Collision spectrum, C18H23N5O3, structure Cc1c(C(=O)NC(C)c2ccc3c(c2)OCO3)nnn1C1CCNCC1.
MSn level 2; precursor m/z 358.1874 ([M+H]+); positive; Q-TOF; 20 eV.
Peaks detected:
# +++ (above 30% of base peak)
82.0652 [C5H8N+]; 84.0810 [C5H10N+]; 149.0601 [C9H9O2+]; 287.1398; 358.1886 [C18H24N5O3+]
# ++ (5-30%)
136.0759 [C8H10NO+]; 139.1228; 149.0241; 153.1264; 165.1025; 182.1294; 202.0860; 204.0662; 206.0820; 230.0815; 247.1078; 258.1128; 259.1443; 273.1231; 301.1559
